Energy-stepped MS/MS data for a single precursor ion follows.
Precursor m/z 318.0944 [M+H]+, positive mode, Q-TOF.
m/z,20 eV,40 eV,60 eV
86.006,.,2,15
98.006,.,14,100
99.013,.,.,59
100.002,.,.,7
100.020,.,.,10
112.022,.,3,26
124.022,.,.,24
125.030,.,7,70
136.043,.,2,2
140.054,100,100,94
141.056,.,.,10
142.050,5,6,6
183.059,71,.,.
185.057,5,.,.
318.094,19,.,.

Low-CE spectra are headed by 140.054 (C7H10NS+); high-CE spectra are headed by 98.006 (C4H4NS+).
Which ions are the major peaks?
183.059 C8H11N2OS+, 140.054 C7H10NS+, 125.030 C6H7NS+, 124.022 C6H6NS+, 112.022 C5H6NS+, 99.013 C4H5NS+, 98.006 C4H4NS+, 86.006 C3H4NS+
From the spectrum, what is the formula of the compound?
C12H19N3O3S2
Output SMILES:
CCC(C)(NC(=O)N1CCS(=O)(=O)CC1)c1nccs1
Structure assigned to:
1,1-dioxo-N-[2-(1,3-thiazol-2-yl)butan-2-yl]-1lambda6-thiomorpholine-4-carboxamide
